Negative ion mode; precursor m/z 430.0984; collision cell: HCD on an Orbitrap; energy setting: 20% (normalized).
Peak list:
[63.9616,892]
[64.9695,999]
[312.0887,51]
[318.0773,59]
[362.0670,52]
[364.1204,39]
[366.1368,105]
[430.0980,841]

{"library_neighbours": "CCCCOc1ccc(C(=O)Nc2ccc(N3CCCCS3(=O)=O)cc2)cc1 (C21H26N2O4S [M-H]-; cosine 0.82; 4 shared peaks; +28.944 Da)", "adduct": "[M-H]-", "candidate_formulas": "C20H11F2N9O (+0.5 ppm), C25H13F4N3 (+2.6 ppm), C21H22ClN3O3S (-3.2 ppm); 122 CHNOPSFCl formulas within 5 ppm", "formula": "C21H22ClN3O3S", "fragments": "366.1368 C21H21ClN3O-; 64.9695 HO2S-; 63.9616 O2S-", "class": "Benzene and substituted derivatives / Sulfanilides", "smiles": "O=C(NCCc1c[nH]c2ccccc12)c1ccc(Cl)c(N2CCCCS2(=O)=O)c1"}
